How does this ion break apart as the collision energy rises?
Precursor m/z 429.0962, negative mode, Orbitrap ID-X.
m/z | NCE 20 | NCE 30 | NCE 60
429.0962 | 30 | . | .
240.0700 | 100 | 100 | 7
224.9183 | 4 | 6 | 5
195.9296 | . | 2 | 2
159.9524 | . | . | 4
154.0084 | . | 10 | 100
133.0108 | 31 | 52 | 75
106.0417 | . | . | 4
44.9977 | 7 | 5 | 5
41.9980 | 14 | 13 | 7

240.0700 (C11H14NO3S-) is most intense at low collision energy but is overtaken by 154.0084 (C7H6O2S-) at high collision energy.
Adduct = [M-H]-
Formula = C21H22N2O4S2
Smiles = O=C(NCCc1ccc(S(=O)(=O)N2CCOCC2)cc1)c1cc2ccccc2s1
